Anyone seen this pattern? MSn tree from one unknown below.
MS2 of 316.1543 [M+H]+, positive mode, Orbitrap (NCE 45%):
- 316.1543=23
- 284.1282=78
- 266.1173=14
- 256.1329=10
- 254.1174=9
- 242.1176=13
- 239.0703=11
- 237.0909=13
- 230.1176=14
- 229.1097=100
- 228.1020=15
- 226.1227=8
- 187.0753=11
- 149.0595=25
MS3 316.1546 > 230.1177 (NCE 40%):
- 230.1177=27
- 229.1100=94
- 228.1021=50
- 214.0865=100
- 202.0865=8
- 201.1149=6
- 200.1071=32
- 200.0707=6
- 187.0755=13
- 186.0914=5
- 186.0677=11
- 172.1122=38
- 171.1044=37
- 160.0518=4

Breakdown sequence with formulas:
C18H22NO4+ -(C4H6O2)-> C14H16NO2+
Which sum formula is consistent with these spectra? C18H21NO4. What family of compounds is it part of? Alkaloids and derivatives / Cephalotaxus alkaloids. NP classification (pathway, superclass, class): Alkaloids > Tyrosine alkaloids > Cephalotaxus alkaloids. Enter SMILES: COC1=CC23CCCN2CCc2cc4c(cc2C3C1O)OCO4. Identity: Cephalotaxine.
